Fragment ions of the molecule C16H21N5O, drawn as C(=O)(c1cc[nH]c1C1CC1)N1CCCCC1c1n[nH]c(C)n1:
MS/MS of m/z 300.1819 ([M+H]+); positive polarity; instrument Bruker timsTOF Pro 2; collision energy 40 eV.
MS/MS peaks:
106.066:1000
84.057:375
84.082:301
167.130:299
134.061:297
79.055:153
77.040:71
150.103:66
CCS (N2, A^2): 169.2
